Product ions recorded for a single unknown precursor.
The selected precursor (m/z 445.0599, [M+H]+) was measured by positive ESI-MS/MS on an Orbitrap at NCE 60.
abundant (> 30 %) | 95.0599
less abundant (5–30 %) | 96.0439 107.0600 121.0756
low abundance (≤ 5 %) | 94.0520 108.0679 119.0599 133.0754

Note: [M+H]+ assumed; M = 445.0599 - 1.0073 = 444.0526 Da.
Formula: C17H15F3N4O3S2, -2.6 ppm, RDBE 11 (one of 194 candidates at 5 ppm).
Main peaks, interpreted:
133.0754 C8H9N2+, loss of C9H7F3N2O3S2
121.0756 C7H9N2+, loss of C10H7F3N2O3S2
119.0599 C7H7N2+, loss of C10H9F3N2O3S2
108.0679 C6H8N2+, loss of C11H8F3N2O3S2
107.0600 C6H7N2+, loss of C11H9F3N2O3S2
95.0599 C5H7N2+, loss of C12H9F3N2O3S2
94.0520 C5H6N2+, loss of C12H10F3N2O3S2
Parts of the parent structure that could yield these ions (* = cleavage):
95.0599 *N(*)c1ccccn1
94.0520 *N(*)c1ccccn1
Hit: 1-(PYRIDIN-2-YL)-4-({5-[5-(TRIFLUOROMETHYL)-1,2-OXAZOL-3-YL]THIOPHEN-2-YL}SULFONYL)PIPERAZINE, C17H15F3N4O3S2, O=S(=O)(c1ccc(-c2cc(C(F)(F)F)on2)s1)N1CCN(c2ccccn2)CC1
